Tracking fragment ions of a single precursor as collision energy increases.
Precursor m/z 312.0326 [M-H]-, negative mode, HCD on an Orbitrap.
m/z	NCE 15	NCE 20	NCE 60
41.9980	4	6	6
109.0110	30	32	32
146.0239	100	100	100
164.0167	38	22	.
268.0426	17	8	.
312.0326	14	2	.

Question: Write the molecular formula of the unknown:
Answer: C16H11NO4S
Question: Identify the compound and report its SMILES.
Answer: O=C(O)c1ccccc1SCN1C(=O)c2ccccc2C1=O
